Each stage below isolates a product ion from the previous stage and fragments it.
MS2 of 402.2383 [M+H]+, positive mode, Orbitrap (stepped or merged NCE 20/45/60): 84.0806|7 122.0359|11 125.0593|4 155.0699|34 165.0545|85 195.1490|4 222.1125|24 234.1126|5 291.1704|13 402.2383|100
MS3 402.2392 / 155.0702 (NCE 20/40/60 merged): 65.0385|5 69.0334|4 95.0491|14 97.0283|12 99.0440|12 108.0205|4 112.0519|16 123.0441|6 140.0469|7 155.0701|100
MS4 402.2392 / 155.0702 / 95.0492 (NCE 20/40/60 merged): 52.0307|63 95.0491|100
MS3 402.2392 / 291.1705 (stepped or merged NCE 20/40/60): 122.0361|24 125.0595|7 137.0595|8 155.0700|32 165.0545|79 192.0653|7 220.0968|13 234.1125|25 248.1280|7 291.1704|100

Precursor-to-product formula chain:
C22H32N3O4+, minus C6H9NO gives C16H23N2O3+
Q: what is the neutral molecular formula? C22H31N3O4. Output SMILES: C1CN(CC2CC2)C(=O)C1N1CCCN(C(=O)c2cc(OC)cc(OC)c2)CC1. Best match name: 1-(CYCLOPROPYLMETHYL)-3-[4-(3,5-DIMETHOXYBENZOYL)-1,4-DIAZEPAN-1-YL]PYRROLIDIN-2-ONE.
